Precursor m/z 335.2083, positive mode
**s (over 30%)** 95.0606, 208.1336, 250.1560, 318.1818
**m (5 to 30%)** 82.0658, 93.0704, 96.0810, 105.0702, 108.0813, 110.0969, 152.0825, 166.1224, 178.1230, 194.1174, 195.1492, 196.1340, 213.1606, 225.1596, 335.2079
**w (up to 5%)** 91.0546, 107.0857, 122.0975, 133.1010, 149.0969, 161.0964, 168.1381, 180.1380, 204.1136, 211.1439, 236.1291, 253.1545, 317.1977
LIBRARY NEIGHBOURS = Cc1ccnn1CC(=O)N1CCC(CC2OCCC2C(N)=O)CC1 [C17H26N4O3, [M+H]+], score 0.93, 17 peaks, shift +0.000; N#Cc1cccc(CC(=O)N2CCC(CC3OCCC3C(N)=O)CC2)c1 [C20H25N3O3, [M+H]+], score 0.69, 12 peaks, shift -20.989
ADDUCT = [M+H]+
NEUTRAL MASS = 334.2005
FORMULA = C17H26N4O3
FRAGMENTS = 318.1818 C17H24N3O3+; 250.1560 C13H20N3O2+; 225.1596 C12H21N2O2+; 208.1336 C12H18NO2+; 196.1340 C11H18NO2+; 194.1174 C11H16NO2+; 95.0606 C5H7N2+; 82.0658 C5H8N+
NEUTRAL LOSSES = H3N (ammonia) to 318.1818
RDBE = 7
SMILES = C1CC(C(N)=O)C(CC2CCN(C(=O)Cn3cc(C)cn3)CC2)O1
INSTRUMENT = Bruker timsTOF Pro 2
COLLISION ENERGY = 40 eV
CCS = 174.9
